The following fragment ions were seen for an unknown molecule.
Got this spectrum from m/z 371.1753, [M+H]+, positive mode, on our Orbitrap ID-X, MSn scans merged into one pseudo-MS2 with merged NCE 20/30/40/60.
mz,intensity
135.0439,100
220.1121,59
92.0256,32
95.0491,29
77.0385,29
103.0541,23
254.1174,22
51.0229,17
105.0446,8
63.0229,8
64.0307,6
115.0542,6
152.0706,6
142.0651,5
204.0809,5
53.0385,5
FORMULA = C24H22N2O2
SMILES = COc1ccccc1C(=O)NCC(c1ccccc1)c1c[nH]c2ccccc12
